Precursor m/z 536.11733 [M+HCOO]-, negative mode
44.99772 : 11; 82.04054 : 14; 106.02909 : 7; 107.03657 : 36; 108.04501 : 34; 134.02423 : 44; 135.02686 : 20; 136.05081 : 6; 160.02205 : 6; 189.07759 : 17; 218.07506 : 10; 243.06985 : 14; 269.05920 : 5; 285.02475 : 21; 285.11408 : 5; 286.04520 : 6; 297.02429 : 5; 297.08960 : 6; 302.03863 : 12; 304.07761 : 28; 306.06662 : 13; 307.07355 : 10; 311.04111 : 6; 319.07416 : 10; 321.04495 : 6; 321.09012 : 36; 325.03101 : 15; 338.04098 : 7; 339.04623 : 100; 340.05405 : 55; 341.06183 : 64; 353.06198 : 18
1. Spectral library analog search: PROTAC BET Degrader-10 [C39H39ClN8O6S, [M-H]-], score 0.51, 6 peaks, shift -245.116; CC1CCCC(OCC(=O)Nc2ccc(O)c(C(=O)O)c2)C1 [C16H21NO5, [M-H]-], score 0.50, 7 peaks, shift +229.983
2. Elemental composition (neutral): C25H22ClN5O2S
3. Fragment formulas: 286.04520 C17H8N3S-, 218.07506 C11H12N3S-, 108.04501 C6H6NO-, 82.04054 C3H4N3-
4. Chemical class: Organoheterocyclic compounds > Thienodiazepines
5. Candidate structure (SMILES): n12c(C)nnc1C(CC(=O)Nc1ccc(O)cc1)N=C(c1ccc(Cl)cc1)c1c-2sc(C)c1C
6. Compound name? birabresib
7. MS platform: Orbitrap ID-X
8. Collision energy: NCE 60%
